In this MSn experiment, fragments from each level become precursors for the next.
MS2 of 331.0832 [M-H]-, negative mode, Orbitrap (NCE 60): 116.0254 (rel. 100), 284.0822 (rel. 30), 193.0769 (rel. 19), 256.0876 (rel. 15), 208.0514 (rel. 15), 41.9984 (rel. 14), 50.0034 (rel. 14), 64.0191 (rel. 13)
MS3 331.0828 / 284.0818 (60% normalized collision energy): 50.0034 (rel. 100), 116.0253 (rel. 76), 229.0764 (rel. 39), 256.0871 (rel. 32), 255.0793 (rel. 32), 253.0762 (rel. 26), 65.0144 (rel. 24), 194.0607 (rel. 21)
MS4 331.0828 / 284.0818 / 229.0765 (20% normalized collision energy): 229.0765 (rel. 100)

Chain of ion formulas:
C18H11N4O3-, minus HNO2 gives C18H10N3O-, minus C2HNO gives C16H9N2-
1. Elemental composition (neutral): C18H12N4O3
2. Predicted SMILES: O=[N+]([O-])c1ccc(Nc2ccccc2-c2ccccc2)c2nonc12
3. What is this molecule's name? 10074-G5
